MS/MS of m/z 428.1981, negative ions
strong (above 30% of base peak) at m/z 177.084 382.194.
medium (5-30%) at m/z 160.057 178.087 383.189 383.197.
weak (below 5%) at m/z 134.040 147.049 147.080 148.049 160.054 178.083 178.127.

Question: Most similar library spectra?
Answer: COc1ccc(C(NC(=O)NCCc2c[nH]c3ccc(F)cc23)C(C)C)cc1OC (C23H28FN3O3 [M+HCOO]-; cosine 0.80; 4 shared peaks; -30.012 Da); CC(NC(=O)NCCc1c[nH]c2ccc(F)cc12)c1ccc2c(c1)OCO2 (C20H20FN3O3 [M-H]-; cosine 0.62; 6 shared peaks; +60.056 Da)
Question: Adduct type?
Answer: [M+HCOO]-
Question: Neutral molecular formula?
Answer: C22H26FN3O2
Question: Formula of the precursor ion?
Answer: C23H27FN3O4-
Question: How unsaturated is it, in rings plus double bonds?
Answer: 11
Question: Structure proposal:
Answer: CC(CO)(CNC(=O)NCCc1c[nH]c2ccc(F)cc12)Cc1ccccc1
Question: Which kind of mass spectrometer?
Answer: Bruker timsTOF Pro 2
Question: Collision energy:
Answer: 20/40/60 eV combined
Question: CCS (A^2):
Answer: 282.6
